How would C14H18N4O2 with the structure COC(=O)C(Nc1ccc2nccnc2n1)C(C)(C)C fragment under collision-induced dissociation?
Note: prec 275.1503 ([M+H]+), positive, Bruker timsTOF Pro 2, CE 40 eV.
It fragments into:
```
130.0407/73 <C7H4N3+>
146.0717/95
147.0672/1000 <C7H7N4+>
159.0697/95
174.1034/90
185.0832/21
215.1298/267 <C12H15N4+>
```
CCS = 162.5
